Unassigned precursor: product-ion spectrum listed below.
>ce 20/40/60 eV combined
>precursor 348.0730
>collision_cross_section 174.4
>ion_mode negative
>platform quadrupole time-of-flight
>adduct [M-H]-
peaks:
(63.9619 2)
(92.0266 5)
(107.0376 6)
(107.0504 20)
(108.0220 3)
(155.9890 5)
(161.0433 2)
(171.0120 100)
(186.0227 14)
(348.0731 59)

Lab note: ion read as [M-H]-, so M = 348.0730 + 1.0073 = 349.0803 Da.
Taking C14H17F2NO5S from the 96 candidates at 10 ppm (+2.1 ppm error, RDBE 6).
Identify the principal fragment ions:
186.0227 C7H8NO3S-, loss of C7H8F2O2
171.0120 C7H7O3S-, loss of C7H9F2NO2
155.9890 C6H4O3S-, loss of C8H12F2NO2
108.0220 C6H4O2-, loss of C8H12F2NO3S
107.0504 C7H7O-, loss of C7H9F2NO4S
107.0376 C6H5NO-, loss of C8H11F2O4S
92.0266 C6H4O-, loss of C8H12F2NO4S
Explained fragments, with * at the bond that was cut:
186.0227 *NS(=O)(=O)c1ccc(OC)cc1
171.0120 *S(=O)(=O)c1ccc(OC)cc1
155.9890 *Oc1ccc(S(*)(=O)=O)cc1
107.0504 *c1ccc(OC)cc1
Identified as COc1ccc(S(=O)(=O)NC2(C(=O)O)CCC(F)(F)CC2)cc1 (molecular formula C14H17F2NO5S).
